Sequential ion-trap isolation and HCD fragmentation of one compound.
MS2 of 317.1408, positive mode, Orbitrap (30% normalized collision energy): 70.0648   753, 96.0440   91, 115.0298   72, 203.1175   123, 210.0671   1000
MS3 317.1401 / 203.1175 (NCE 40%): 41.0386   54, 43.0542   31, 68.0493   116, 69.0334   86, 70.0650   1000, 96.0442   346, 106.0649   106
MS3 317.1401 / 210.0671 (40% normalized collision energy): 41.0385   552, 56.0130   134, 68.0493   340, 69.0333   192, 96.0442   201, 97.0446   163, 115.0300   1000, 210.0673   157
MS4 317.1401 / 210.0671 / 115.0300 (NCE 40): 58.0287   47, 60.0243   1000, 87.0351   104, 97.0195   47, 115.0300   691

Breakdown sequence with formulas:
C16H18FN4O2+, minus C4H3FN2O gives C12H15N2O+
C16H18FN4O2+, minus C7H9N gives C9H9FN3O2+, minus C5H5NO gives C4H4FN2O+
Adduct: [M+H]+
Formula: C16H17FN4O2
Smiles: c1cc(C)ccc1NC(=O)N1CCC(Oc2ncc(F)cn2)C1
